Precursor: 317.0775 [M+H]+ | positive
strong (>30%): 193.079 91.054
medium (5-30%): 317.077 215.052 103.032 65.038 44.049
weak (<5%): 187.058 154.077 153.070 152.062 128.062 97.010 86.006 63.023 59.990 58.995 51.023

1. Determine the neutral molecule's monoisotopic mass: 316.0704
2. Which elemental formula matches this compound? C16H16N2OS2
3. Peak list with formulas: 193.079 C10H13N2S+, 103.032 C3H7N2S+, 91.054 C7H7+, 44.049 C2H6N+
4. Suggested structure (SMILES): O=C(Cc1cccs1)N1CCN=C1SCc1ccccc1
5. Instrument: Orbitrap ID-X, MSn scans merged into one pseudo-MS2
6. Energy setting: merged NCE 15/20/30/40/60
